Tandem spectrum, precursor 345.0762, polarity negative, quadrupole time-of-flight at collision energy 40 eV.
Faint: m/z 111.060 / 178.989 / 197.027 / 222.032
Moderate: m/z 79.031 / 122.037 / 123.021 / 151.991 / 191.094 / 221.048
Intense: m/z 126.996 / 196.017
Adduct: [M-H]-
Formula: C16H15ClN4O3
Groups: amide, phenol, benzene ring, piperazine, aryl chloride
Smiles: O=C(c1cnccn1)N1CCN(C(=O)c2cc(Cl)ccc2O)CC1
